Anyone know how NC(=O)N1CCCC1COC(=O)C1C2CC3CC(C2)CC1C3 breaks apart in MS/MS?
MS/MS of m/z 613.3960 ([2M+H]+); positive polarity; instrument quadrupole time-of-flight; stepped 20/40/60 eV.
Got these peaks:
127.087; 39
135.117; 31
145.098; 44
163.111; 5
307.202; 100
613.396; 3
Collision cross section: 245.4
